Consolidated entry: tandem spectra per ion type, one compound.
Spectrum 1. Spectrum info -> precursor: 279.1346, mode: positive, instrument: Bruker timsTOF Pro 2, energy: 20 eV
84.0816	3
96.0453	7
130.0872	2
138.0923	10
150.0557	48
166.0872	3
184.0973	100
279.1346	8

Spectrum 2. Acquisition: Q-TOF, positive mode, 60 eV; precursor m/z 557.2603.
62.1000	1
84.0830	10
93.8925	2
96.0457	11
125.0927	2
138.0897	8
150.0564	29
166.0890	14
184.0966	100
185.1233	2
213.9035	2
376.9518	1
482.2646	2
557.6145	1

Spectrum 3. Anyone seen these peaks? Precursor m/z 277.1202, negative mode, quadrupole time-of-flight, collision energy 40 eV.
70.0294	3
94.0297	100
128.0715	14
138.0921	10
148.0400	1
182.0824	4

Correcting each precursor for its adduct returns 278.1273 from 279.1346 as [M+H]+; 278.1265 from 557.2603 as [2M+H]+; 278.1275 from 277.1202 as [M-H]-.
{"formula": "C14H18N2O4", "fragments": "from the [2M+H]+ precursor, 184.0966 C9H14NO3+; 150.0564 C8H8NO2+; 138.0897 C8H12NO+; 96.0457 C5H6NO+", "smiles": "CC1(C(=O)O)CCN(C(=O)CCn2ccccc2=O)C1"}
